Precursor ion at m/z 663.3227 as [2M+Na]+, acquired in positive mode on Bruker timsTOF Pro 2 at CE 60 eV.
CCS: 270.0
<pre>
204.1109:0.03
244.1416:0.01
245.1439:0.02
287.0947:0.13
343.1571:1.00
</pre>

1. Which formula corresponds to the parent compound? C16H24N4OS
2. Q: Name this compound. 1-tert-butyl-5-methyl-N-[2-(4-methyl-1,3-thiazol-2-yl)propan-2-yl]-1H-pyrazole-3-carboxamide
3. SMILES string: Cc1csc(C(C)(C)NC(=O)c2cc(C)n(C(C)(C)C)n2)n1
